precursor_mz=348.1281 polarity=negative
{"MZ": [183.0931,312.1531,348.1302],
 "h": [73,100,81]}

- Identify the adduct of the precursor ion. [M+Cl]-
- Possible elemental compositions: C10H24FN5O3S (+1.0 ppm), C18H20FN3O (-1.1 ppm), C13H23N5O2S (+4.6 ppm); 15 CHNOPSFCl formulas within 5 ppm
- Empirical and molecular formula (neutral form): C18H20FN3O
- Precursor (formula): C18H20ClFN3O-
- Main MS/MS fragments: 312.1531 C18H19FN3O-, 183.0931 C12H11N2-
- Give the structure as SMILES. Cc1cc(NC(=O)NC2CC(C)(F)C2)ccc1-c1ccncc1
- MS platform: Orbitrap ID-X
- Collision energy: NCE 20%
